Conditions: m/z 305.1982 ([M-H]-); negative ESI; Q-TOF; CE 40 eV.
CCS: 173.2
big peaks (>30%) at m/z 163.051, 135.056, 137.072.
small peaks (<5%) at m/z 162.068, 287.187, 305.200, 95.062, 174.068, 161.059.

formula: C16H26N4O2
name: 2-(2,4-dimethyl-6-oxo-1,6-dihydropyrimidin-5-yl)-N-[1-(piperidin-1-yl)propan-2-yl]acetamide
smiles: Cc1nc(C)c(CC(=O)NC(C)CN2CCCCC2)c(=O)[nH]1
